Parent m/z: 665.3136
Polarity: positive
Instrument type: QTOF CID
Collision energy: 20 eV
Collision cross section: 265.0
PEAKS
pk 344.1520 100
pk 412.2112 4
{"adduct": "[2M+Na]+", "neutral_mass": "321.1623", "formula": "C15H23N5OS", "fragments": "344.1520 C15H23N5NaOS+", "rdbe": "7"}
